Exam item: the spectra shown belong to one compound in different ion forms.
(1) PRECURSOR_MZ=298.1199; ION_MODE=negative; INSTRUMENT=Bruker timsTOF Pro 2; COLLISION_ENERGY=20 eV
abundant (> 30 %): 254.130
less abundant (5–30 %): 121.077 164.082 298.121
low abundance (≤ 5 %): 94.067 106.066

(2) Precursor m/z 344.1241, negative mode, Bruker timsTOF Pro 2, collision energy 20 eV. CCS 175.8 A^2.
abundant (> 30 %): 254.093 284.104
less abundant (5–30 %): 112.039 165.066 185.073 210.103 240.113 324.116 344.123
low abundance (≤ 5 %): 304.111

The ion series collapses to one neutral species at 299.1272 from 298.1199 as [M-H]-; 299.1259 from 344.1241 as [M+HCOO]-.
{"formula": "C16H17N3O3", "fragments": "from the [M-H]- precursor, 254.130 C15H16N3O-, 164.082 C8H10N3O-, 121.077 C7H9N2-, 94.067 C6H8N-", "smiles": "Cc1ccc(NC(=O)c2c(C3CC3)cnn2C)cc1C(=O)O", "name": "5-(4-cyclopropyl-1-methyl-1H-pyrazole-5-amido)-2-methylbenzoic acid"}
